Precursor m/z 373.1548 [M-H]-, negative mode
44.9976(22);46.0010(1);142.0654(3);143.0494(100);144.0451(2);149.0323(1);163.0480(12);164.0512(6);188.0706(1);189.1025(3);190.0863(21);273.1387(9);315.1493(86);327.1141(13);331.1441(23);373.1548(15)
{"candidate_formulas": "C15H26N4O5S (-0.8 ppm), C16H19FN8O2 (+1.5 ppm), C16H32Cl2O5 (-1.6 ppm), C23H22N2O3 (-2.6 ppm), C16H27FN4OS2 (+2.8 ppm); 43 CHNOPSFCl formulas within 5 ppm", "formula": "C23H22N2O3", "fragments": "331.1441 C21H19N2O2-; 315.1493 C21H19N2O-; 143.0494 C10H7O-", "smiles": "c1ccc2ccc(OCC(=O)Nc3ccc4c(c3)N(C(C)=O)CCC4)cc2c1", "instrument": "Orbitrap ID-X", "collision_energy": "30% (normalized)"}
